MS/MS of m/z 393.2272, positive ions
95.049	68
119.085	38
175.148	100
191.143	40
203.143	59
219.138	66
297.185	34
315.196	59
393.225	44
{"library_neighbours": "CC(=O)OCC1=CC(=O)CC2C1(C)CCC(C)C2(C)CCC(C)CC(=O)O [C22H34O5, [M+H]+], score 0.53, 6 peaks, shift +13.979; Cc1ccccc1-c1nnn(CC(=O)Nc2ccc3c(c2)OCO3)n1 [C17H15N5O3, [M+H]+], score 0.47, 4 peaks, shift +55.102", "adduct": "[M+H-H2O]+", "neutral_mass": "410.2305", "formula": "C22H34O7", "class": "Lipids and lipid-like molecules / Prenol lipids", "np_class": "Terpenoids > Diterpenoids", "smiles": "C=CC1(C)CC(=O)C2(O)C(C)(O1)C(O)C(OC(C)=O)C1C(C)(C)CCC(O)C12C", "name": "Isoforskolin", "reported_from": "Excoecaria cochinchinensis", "instrument": "Orbitrap ID-X", "collision_energy": "NCE 15"}
